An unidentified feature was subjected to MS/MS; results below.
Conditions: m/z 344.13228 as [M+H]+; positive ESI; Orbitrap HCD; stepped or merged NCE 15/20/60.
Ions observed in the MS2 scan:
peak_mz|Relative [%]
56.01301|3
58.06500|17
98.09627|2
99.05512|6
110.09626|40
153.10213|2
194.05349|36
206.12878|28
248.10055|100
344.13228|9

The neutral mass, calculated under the [M+H]+ assumption, is 344.13228 - 1.0073 = 343.1250 Da.
Formula: C14H16F3N5O2, -1.8 ppm, RDBE 8 (one of 30 candidates at 5 ppm).
Fragment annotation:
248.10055 C10H13F3N3O+, loss of C4H4N2O
206.12878 C11H16N3O+, loss of C3HF3N2O
194.05349 C6H7F3N3O+, loss of C8H10N2O
110.09626 C7H12N+, loss of C7H5F3N4O2
58.06500 C3H8N+, loss of C11H9F3N4O2
All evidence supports C14H16F3N5O2 with the connectivity FC(F)(F)c1nnc(CN2CCCC(COc3ncccn3)C2)o1.
